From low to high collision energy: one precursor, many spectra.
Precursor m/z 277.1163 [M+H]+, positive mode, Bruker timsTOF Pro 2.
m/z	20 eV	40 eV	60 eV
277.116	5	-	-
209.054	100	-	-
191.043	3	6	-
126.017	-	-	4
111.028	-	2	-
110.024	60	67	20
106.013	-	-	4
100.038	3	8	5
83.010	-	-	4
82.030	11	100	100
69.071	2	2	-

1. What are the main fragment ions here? 209.054 C7H8F3N2O2+, 110.024 C5H4NO2+
2. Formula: C12H15F3N2O2
3. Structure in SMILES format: CC(C1CC1)N(CC(F)(F)F)C(=O)Cc1ccon1
